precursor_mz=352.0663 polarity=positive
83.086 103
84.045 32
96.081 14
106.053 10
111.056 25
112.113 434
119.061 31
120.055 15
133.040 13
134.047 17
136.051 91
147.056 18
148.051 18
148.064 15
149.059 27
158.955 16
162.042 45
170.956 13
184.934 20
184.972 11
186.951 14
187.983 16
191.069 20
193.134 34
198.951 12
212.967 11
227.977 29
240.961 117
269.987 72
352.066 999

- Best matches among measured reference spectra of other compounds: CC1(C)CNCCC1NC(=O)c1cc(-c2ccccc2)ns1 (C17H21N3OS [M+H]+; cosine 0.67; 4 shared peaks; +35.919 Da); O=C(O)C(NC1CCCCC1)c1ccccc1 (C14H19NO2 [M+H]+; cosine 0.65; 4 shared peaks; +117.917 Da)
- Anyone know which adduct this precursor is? [M+H]+
- State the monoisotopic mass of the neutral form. 351.0582
- What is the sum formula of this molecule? C15H18BrN3O2
- Note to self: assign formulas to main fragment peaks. 269.987 C9H9BrN3O2+; 240.961 C8H6BrN2O2+; 162.042 C8H6N2O2+; 136.051 C6H6N3O+; 119.061 C7H7N2+; 112.113 C7H14N+; 83.086 C6H11+
- Structure, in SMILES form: Brc1ccc(-c2noc(C3CN(C4CCCCC4)C3)n2)o1
- Which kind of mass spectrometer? Bruker timsTOF Pro 2
- CE: 20/40/60 eV combined
- Collision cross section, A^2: 180.9
